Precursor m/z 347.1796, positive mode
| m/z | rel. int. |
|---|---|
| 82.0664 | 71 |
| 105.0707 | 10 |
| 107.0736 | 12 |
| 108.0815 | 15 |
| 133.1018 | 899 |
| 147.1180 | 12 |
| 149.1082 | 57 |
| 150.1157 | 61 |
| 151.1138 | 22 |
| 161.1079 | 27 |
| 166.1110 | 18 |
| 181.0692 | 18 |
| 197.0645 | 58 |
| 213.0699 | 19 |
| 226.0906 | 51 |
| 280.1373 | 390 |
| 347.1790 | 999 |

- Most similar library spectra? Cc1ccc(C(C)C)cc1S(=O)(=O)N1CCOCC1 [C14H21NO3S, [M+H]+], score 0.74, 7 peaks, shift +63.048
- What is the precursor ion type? [M+H]+
- Possible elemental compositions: C14H21F3N6O (-1.6 ppm), C10H28FN6O2PS (+2.1 ppm), C19H26N2O2S (+2.4 ppm), C11H22N8O5 (+2.9 ppm), C10H25F2N6O3P (+8.5 ppm); 56 CHNOPSFCl formulas within 10 ppm
- Give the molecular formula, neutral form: C19H26N2O2S
- What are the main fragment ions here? 280.1373 C15H22NO2S+, 197.0645 C10H13O2S+, 150.1157 C9H14N2+, 133.1018 C10H13+, 82.0664 C5H8N+
- Assigned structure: O=S(=O)(c1c(C)c(C)cc(C)c1C)N1CCC(n2cccc2)CC1
- Which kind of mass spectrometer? Bruker timsTOF Pro 2
- CE: 20 eV
- CCS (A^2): 185.7
